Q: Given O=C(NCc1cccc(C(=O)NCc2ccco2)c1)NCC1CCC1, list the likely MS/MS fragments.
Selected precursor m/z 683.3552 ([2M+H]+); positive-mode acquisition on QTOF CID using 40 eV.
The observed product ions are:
strong (>30%): 81.033 231.113 245.129
medium (5-30%): 84.082 86.096 149.072 163.088 274.157 342.182
weak (<5%): 166.122
Collision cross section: 255.9
